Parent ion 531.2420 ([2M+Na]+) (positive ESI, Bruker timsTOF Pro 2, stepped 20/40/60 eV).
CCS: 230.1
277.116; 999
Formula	C12H18N2O4
Fragments	277.116 C12H18N2NaO4+
